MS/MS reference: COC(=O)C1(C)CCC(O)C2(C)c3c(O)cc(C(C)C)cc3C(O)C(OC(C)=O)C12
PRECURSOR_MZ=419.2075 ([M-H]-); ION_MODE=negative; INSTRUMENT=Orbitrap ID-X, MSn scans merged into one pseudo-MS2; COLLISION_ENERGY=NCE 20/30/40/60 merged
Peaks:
tall, above 30% of base peak: 253.1222 [C17H17O2-] 238.0990 [C16H14O2-] 215.1069 [C14H15O2-] 271.1325 [C17H19O3-]
medium, 5-30%: 285.1481 [C18H21O3-] 187.1125 [C13H15O-] 359.1839 [C21H27O5-] 200.0838 [C13H12O2-] 223.0757 [C15H11O2-] 172.0893 [C12H12O-] 222.0679 [C15H10O2-] 243.1379 [C16H19O2-] 237.0912 [C16H13O2-] 227.1070 [C15H15O2-] 209.0966 [C15H13O-] 228.1147 [C15H16O2-]
